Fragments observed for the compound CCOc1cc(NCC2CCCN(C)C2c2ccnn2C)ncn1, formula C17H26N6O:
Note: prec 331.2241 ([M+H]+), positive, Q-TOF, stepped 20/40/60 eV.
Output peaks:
83.060  7 = C4H7N2+,
84.081  5 = C5H10N+,
94.065  5 = C6H8N+,
95.061  22 = C5H7N2+,
98.097  3 = C6H12N+,
110.097  74 = C7H12N+,
124.051  33 = C5H6N3O+,
133.077  5 = C8H9N2+,
135.092  7 = C8H11N2+,
149.108  37 = C9H13N2+,
152.082  32 = C7H10N3O+,
161.108  8 = C10H13N2+,
180.150  72 = C10H18N3+,
192.150  12 = C11H18N3+,
300.182  15 = C16H22N5O+,
331.225  100 = C17H27N6O+
